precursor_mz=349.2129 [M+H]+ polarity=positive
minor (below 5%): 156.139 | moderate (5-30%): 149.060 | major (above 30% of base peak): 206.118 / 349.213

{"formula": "C19H28N2O4", "name": "methyl 4-[({1-[(4-hydroxycyclohexyl)carbamoyl]-1-methylethyl}amino)methyl]benzoate", "smiles": "COC(=O)c1ccc(CNC(C)(C)C(=O)NC2CCC(O)CC2)cc1", "instrument": "Bruker timsTOF Pro 2", "collision_energy": "20 eV", "ccs": "199.6"}
